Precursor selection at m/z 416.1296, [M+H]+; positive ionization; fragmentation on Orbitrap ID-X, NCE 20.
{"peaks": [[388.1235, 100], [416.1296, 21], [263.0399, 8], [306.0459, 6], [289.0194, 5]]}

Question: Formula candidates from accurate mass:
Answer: C20H22ClN5OS (-2.5 ppm), C20H19ClFN5O2 (+2.9 ppm), C12H24Cl2FN9S (-3.2 ppm), C14H26ClF4NO4S (+3.9 ppm), C18H15F2N7O3 (+4.5 ppm); 90 CHNOPSFCl formulas within 5 ppm
Question: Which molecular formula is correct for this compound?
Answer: C20H22ClN5OS
Question: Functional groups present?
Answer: amide, benzene ring, thiazole, aryl chloride
Question: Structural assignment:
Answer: Cc1nc(-c2nnn(-c3ccc(Cl)cc3)c2C)sc1C(=O)NC1CCCCC1
